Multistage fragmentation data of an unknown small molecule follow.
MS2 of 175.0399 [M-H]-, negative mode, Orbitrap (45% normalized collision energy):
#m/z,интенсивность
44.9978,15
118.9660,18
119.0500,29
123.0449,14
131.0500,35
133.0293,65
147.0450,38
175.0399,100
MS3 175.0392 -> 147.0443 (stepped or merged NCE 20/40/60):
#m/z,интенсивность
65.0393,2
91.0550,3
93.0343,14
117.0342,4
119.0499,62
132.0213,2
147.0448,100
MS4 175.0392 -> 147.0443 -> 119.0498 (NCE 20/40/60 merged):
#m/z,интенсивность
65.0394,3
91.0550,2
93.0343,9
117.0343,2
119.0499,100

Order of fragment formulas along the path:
C10H7O3- -(CO)-> C9H7O2- -(CO)-> C8H7O-
- Composition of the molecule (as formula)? C10H8O3
- Biosynthetic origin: Shikimates and Phenylpropanoids / Coumarins
- Give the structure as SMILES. Cc1cc(=O)oc2cc(O)ccc12
- Assigned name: 4-methylumbelliferone
- It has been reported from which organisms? Ferula fukanensis
